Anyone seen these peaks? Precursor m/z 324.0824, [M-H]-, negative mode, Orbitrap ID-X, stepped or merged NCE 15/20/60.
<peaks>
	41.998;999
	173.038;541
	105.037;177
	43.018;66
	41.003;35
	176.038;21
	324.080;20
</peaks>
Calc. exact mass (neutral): 325.0896. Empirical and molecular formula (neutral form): C14H16FN3O3S. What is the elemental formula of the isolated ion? C14H15FN3O3S-. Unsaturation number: 8. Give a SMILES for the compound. CCOCCSc1nnc(CNC(=O)c2ccc(F)cc2)o1.
